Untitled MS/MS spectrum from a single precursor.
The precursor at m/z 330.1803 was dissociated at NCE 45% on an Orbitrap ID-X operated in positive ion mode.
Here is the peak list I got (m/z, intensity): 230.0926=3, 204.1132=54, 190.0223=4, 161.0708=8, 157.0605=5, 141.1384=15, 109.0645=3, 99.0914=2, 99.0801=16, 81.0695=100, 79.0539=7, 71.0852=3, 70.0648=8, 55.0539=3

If [M+H]+ is correct, the neutral compound is 330.1803 - 1.0073 = 329.1730 Da.
Considering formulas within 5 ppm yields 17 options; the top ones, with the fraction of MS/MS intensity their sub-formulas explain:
C11H20FN9O2 +1.9 ppm, 96%
C18H23N3O3 -2.8 ppm, 98%
C16H22F3N3O +4.6 ppm, 97%
C11H23N9OS -4.9 ppm, 96%
Best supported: C18H23N3O3, mass error -2.8 ppm, RDBE 9.
Assign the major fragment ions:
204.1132 C11H14N3O+, loss of C7H10O2
161.0708 C9H9N2O+, loss of C9H15NO2
141.1384 C8H17N2+, loss of C10H7NO3
109.0645 C7H9O+, loss of C11H15N3O2
99.0801 C6H11O+, loss of C12H13N3O2
81.0695 C6H9+, loss of C12H15N3O3
79.0539 C6H7+, loss of C12H17N3O3
70.0648 C4H8N+, loss of C14H16N2O3
Assign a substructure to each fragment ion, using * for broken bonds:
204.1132 *N1CCN(c2nc3ccccc3o2)CC1
99.0801 *C1CCC(C)(C)O1
Formula C18H23N3O3 - structure CC1(C)CCC(C(=O)N2CCN(c3nc4ccccc4o3)CC2)O1.
